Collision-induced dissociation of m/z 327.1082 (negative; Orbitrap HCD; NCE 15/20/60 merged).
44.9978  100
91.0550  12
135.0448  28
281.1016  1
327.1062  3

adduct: [M+HCOO]-
neutral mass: 282.1103
formula: C14H18O6
fragments: 135.0448 C8H7O2-, 91.0550 C7H7-, 44.9978 CHO2-
class: Organic oxygen compounds > Organooxygen compounds > Carbohydrates and carbohydrate conjugates
smiles: CC1OC(OC(=O)Cc2ccccc2)C(O)C(O)C1O
name: Phenylacetyl 6-deoxy-alpha-L-talopyranoside
main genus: Streptomyces
